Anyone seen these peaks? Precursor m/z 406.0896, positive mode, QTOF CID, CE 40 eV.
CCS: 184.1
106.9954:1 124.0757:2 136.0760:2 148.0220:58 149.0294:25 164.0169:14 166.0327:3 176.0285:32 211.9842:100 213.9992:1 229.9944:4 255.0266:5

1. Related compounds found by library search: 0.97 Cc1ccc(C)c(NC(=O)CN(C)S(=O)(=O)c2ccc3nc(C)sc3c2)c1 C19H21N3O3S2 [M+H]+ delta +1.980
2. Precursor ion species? [M+H]+
3. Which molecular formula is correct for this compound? C18H19N3O4S2
4. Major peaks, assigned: 211.9842 C8H6NO2S2+, 149.0294 C8H7NS+, 148.0220 C8H6NS+
5. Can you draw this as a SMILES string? c1(S(=O)(=O)N(C)CC(=O)Nc2cccc(OC)c2)ccc2nc(C)sc2c1
